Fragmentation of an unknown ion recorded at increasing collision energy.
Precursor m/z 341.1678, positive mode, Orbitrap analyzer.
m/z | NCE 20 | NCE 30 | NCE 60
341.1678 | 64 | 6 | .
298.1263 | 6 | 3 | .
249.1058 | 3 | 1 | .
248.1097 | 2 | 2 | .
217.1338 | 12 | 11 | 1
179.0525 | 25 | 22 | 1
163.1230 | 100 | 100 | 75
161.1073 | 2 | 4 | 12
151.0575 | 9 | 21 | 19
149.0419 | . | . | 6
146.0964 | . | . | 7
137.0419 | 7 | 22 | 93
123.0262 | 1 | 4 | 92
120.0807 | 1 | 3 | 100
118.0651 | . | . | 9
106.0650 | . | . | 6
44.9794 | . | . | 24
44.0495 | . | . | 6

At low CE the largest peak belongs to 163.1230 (C10H15N2+); by high CE, 120.0807 (C8H10N+) is largest.
1. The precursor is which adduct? [M+H]+
2. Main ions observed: 217.1338 C13H17N2O+, 179.0525 C10H11OS+, 163.1230 C10H15N2+, 161.1073 C10H13N2+, 151.0575 C9H11S+, 137.0419 C8H9S+, 123.0262 C7H7S+, 120.0807 C8H10N+
3. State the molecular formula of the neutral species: C20H24N2OS
4. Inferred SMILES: c1cc(C)ccc1SCCC(=O)N1CCN(c2ccccc2)CC1
